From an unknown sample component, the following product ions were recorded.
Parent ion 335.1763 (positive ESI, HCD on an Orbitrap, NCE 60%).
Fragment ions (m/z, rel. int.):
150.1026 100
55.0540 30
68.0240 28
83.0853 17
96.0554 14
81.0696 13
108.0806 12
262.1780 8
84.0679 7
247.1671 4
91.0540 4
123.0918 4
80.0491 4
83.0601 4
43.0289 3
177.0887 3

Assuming [M+H]+, subtracting the adduct gives 335.1763 - 1.0073 = 334.1690 Da for the neutral.
22 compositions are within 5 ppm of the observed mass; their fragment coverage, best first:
C14H22N8S +0.6 ppm, 100%
C11H23FN8OS -2.8 ppm, 99%
C11H20F2N8O2 +3.9 ppm, 99%
C13H26N4O4S +4.6 ppm, 94%
C13H27ClN6S -4.8 ppm, 94%
With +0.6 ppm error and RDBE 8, C14H22N8S fits the fragments better than the alternatives.
Fragment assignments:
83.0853 C6H11+, loss of C8H12N8S
81.0696 C6H9+, loss of C8H14N8S
68.0240 C2H2N3+, loss of C12H21N5S
55.0540 C4H7+, loss of C10H16N8S
Likely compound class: Organoheterocyclic compounds > Triazines > Aminotriazines
On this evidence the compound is 4-(AZEPAN-1-YL)-N,N-DIMETHYL-6-[3-(METHYLSULFANYL)-1H-1,2,4-TRIAZOL-1-YL]-1,3,5-TRIAZIN-2-AMINE (C14H22N8S), SMILES CSc1ncn(-c2nc(N(C)C)nc(N3CCCCCC3)n2)n1.
